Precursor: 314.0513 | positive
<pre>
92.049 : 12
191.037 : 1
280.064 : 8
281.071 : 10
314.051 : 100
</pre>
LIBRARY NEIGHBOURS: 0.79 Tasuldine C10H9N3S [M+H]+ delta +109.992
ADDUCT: [M+H]+
FORMULA: C16H12ClN3S
FRAGMENTS: 92.049 C6H6N+
SMILES: c1ncccc1CSc1ccc(-c2ccc(Cl)cc2)nn1
INSTRUMENT: Orbitrap ID-X
COLLISION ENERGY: 20% (normalized)
